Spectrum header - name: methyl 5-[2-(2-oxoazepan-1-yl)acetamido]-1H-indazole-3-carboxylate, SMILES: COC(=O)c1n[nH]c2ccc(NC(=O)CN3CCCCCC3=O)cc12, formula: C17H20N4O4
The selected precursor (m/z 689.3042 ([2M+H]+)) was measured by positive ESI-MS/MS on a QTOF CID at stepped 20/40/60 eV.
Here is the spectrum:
98.0971 Th / 5 <C6H12N+>; 126.0923 Th / 30 <C7H12NO+>; 154.0873 Th / 100 <C8H12NO2+>; 345.1560 Th / 26 <C17H21N4O4+>
